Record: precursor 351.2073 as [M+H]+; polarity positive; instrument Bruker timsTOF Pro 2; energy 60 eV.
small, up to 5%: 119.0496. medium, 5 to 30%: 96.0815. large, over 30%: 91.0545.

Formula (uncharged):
C22H26N2O2
Give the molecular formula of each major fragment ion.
96.0815 C6H10N+, 91.0545 C7H7+
Which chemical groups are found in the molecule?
amide; tertiary amine; benzene ring; piperidine
Deduced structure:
C(=O)(NC1COc2ccccc21)C1(C)CCN(Cc2ccccc2)CC1
